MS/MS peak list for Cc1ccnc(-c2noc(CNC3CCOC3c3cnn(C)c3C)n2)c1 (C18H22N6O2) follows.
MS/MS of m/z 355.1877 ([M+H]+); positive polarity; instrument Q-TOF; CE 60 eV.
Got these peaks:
109.0762: 100 = C6H9N2+
92.0492: 46 = C6H6N+
123.0925: 27 = C7H11N2+
119.0609: 27 = C7H7N2+
148.0886: 19 = C8H10N3+
135.0915: 12 = C8H11N2+
121.0773: 10 = C7H9N2+
134.0724: 9 = C7H8N3+
